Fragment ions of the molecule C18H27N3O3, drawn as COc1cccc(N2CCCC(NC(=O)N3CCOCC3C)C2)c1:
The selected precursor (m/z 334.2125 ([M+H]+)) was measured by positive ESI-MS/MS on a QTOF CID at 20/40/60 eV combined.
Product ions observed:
102.092 2
107.050 3
134.061 7
136.077 2
147.105 3
160.077 3
162.092 10
175.100 6
188.108 5
190.124 47
211.145 2
233.130 100
334.213 24
